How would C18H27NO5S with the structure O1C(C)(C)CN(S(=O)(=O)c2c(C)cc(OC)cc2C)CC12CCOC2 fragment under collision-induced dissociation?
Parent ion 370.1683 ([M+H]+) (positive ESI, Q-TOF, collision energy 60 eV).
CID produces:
135.0809 / 100%
91.0549 / 76%
103.0548 / 74%
105.0704 / 57%
77.0394 / 55%
79.0550 / 55%
84.0816 / 46%
92.0622 / 26%
